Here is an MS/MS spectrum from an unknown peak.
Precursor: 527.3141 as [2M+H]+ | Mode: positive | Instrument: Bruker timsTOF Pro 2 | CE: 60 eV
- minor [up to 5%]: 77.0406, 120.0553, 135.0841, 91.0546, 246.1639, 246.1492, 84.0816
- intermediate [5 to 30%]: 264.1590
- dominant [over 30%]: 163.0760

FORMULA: C15H21NO3
SMILES: COc1c(C)cc(C(=O)N2CCCC2CO)cc1C
